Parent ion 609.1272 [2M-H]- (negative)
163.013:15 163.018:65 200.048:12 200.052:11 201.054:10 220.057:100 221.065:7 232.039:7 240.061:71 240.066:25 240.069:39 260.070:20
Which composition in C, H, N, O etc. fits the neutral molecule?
C13H11F4NO3
What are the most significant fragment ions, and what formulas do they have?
260.070 C12H10F4NO-, 232.039 C10H6F4NO-, 200.052 C12H7FNO-, 200.048 C12H8O3-, 163.018 C7H3F4-
Deduced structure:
O=C(O)C1CCCN1C(=O)c1cc(F)cc(C(F)(F)F)c1
Instrument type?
Bruker timsTOF Pro 2
Energy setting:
60 eV
Collision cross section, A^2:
221.9
